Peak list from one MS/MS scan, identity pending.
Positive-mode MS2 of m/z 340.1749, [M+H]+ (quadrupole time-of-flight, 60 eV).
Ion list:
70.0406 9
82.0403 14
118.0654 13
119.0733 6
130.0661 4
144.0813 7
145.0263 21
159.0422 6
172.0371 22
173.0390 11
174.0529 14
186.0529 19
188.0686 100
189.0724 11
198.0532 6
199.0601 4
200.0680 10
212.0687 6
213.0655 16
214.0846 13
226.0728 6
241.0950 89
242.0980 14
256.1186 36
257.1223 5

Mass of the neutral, [M+H]+ basis: 340.1749 - 1.0073 = 339.1676 Da
Even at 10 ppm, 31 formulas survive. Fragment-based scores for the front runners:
C11H26N5O5P +1.4 ppm, 80%
C16H20F3N5 +1.6 ppm, 88%
C17H25NO6 -1.7 ppm, 79%
C18H29NOS2 -4.2 ppm, 85%
C18H21N5O2 -5.6 ppm, 88%
Same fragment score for C16H20F3N5 and C18H21N5O2; reported formula C16H20F3N5 (error +1.6 ppm, RDBE 8).
Consistent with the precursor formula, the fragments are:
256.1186 C13H15F3N2+, loss of C3H6N3
241.0950 C12H12F3N2+, loss of C4H9N3
213.0655 C10H8F3N2+, loss of C6H13N3
188.0686 C9H9F3N+, loss of C7H12N4
186.0529 C9H7F3N+, loss of C7H14N4
174.0529 C8H7F3N+, loss of C8H14N4
172.0371 C8H5F3N+, loss of C8H16N4
145.0263 C7H4F3+, loss of C9H17N5
82.0403 C3H4N3+, loss of C13H17F3N2
Substructures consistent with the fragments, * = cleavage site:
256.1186 *N1C(C)CN(c2ccc(C(F)(F)F)cc2)CC1C
188.0686 *CN(C*)c1ccc(C(F)(F)F)cc1
186.0529 *CN(C*)c1ccc(C(F)(F)F)cc1
145.0263 *c1ccc(C(F)(F)F)cc1
It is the C16H20F3N5 compound drawn as CC1CN(c2ccc(C(F)(F)F)cc2)CC(C)N1Cc1nc[nH]n1.
